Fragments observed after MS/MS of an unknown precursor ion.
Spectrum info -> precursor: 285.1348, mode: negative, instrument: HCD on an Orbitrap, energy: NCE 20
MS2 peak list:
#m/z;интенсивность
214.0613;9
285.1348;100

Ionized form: [M-H]-. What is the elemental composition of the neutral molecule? C15H18N4O2. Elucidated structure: CC(NC(=O)c1ccc2cn[nH]c2c1)C(=O)N1CCCC1.
